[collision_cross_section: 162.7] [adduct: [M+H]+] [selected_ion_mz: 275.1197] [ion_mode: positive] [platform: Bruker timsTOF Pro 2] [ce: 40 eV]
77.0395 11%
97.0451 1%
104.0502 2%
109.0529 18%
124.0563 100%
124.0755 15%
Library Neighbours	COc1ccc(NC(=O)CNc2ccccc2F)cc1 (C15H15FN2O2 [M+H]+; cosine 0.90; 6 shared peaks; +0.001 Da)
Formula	C15H15FN2O2
Smiles	COc1ccccc1NC(=O)CNc1ccccc1F
